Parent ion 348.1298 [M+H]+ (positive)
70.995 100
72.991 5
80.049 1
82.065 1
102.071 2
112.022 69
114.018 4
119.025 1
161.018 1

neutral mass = 347.1216
formula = C16H18FN5OS
smiles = Cc1nc(CN2CC(F)CC2CNC(=O)c2cc(C#N)c[nH]2)cs1
instrument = Bruker timsTOF Pro 2
collision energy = 60 eV
ccs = 184.6
